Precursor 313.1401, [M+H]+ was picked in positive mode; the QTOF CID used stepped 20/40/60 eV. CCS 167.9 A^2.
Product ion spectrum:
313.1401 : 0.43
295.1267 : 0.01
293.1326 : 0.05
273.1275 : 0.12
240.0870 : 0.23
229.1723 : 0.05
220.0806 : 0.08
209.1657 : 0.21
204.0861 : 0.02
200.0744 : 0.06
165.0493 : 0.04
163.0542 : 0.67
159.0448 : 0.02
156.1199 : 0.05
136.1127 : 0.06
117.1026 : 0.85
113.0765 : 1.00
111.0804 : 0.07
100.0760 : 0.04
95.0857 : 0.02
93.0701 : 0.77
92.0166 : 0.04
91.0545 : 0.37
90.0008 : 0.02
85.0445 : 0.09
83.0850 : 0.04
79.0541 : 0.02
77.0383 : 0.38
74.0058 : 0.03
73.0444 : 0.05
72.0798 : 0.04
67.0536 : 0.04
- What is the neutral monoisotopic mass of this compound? 312.1319
- Deduce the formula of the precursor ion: C12H23F2N2O3S+
- What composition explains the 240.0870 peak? C9H16F2NO2S+
- The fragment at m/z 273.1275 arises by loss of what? F2H2
- Molecular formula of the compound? C12H22F2N2O3S
- RDBE: 2
- Functional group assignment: amide; sulfonamide
- Give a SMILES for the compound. C(C)NC(=O)C(C)NS(=O)(=O)CC1CCCCC1(F)F
- What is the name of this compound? 2-[(2,2-difluorocyclohexyl)methanesulfonamido]-N-ethylpropanamide
